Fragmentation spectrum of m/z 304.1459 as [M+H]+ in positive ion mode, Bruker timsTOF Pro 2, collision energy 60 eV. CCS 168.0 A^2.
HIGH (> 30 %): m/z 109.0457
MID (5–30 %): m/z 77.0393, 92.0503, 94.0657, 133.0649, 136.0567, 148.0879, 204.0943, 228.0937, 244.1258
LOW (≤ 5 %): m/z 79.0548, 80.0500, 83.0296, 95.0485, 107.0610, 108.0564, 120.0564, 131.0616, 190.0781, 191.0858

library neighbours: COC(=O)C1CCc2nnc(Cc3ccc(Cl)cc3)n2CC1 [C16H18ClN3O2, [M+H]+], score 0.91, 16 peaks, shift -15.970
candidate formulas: C7H20F2N7O2P (+0.7 ppm), C16H18FN3O2 (+1.1 ppm), C9H15F2N9O (+6.1 ppm), C12H24ClF2NO3 (-8.8 ppm); 28 CHNOPSFCl formulas within 10 ppm
formula: C16H18FN3O2
fragments: 244.1258 C14H15FN3+, 228.0937 C13H11FN3+, 204.0943 C11H11FN3+, 190.0781 C10H9FN3+, 109.0457 C7H6F+
diagnostic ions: 109.0457 = fluorobenzyl
smiles: COC(=O)C1CCc2nnc(Cc3ccccc3F)n2CC1
